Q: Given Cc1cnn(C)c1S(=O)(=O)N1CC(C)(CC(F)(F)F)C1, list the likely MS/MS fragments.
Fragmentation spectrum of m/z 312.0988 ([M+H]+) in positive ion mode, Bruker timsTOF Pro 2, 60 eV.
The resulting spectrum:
strong (>30%): 77.020 [C3H3F2+] 81.046 95.061 97.077 [C5H9N2+] 104.032
medium (5-30%): 68.051 [C4H6N+] 82.066 [C5H8N+] 83.030 85.046 [C5H6F+] 97.045 103.036 [C5H5F2+] 109.077 111.987 112.057 124.037 161.040
weak (<5%): 80.037 [C4H4N2+] 80.050 [C5H6N+] 92.050 95.029
Collision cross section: 162.1
